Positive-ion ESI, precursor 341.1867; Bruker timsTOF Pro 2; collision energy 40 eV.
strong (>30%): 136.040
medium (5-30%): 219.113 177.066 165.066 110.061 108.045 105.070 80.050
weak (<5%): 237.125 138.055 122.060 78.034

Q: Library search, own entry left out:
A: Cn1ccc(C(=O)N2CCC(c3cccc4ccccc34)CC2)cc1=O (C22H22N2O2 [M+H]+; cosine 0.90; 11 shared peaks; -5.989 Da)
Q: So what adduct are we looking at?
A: [M+H]+
Q: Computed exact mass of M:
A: 340.1787
Q: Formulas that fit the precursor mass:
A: C20H24N2O3 (+2.1 ppm), C19H29ClO3 (-3.2 ppm), C15H30F2N2S2 (-7.1 ppm); 41 CHNOPSFCl formulas within 10 ppm
Q: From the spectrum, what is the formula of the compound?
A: C20H24N2O3
Q: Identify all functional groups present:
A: amide, benzene ring, pyridine, piperidine
Q: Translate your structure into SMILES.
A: Cn1ccc(C(=O)N2CCC(OCCc3ccccc3)CC2)cc1=O
